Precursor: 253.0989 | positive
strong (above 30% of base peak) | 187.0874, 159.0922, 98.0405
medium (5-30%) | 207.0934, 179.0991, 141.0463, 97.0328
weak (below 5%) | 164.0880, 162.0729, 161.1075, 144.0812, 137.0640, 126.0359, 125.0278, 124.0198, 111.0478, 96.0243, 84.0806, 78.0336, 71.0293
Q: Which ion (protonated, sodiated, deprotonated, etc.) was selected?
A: [M+H]+
Q: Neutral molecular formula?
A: C12H13FN2O3
Q: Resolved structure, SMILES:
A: O=C(NC1(C(=O)O)CCCC1)c1ccncc1F
Q: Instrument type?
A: Bruker timsTOF Pro 2
Q: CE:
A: 40 eV
Q: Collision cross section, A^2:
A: 160.8
